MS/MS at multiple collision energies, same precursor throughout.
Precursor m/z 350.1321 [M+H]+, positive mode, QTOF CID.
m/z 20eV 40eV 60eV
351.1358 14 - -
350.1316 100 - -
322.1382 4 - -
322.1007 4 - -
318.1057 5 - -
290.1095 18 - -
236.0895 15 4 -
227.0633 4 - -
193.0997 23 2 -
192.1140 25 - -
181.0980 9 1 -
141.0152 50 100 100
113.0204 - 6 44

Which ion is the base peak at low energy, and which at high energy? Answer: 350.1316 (C17H18F2N3O3+) and 141.0152 (C7H3F2O+), respectively.
Fragments	290.1095 C15H14F2N3O+; 236.0895 C13H12F2NO+; 141.0152 C7H3F2O+; 113.0204 C6H3F2+
Formula	C17H17F2N3O3
Name	rac-(1R,5R)-2-(2,4-difluorobenzoyl)-1-[5-(methoxymethyl)-1,3,4-oxadiazol-2-yl]-2-azabicyclo[3.2.0]heptane
Smiles	COCc1nnc(C23CCC2CCN3C(=O)c2ccc(F)cc2F)o1
